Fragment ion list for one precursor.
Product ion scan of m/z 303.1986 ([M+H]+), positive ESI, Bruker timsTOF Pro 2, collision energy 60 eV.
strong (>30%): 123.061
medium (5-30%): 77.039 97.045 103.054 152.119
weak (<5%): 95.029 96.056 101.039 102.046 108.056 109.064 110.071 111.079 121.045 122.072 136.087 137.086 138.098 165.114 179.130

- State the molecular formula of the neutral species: C17H23FN4
- Proposed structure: c1c(CN2CCn3c(CC(C)C)nnc3C2)ccc(F)c1C
